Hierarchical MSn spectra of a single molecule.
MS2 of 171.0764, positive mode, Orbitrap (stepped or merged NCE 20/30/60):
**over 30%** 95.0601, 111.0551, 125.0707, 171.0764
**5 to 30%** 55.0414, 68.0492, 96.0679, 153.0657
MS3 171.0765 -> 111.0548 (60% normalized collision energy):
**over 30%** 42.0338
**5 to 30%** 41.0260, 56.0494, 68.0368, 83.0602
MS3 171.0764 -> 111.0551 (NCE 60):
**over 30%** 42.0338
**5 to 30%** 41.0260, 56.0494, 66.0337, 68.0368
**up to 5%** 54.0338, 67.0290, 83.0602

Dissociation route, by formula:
C7H11N2O3+ -(C2H4O2)-> C5H7N2O+
C7H11N2O3+ -(C2H4O2)-> C5H7N2O+
ADDUCT	[M+H]+
FORMULA	C7H10N2O3
SMILES	Cn1cc(CC(O)C(=O)O)cn1
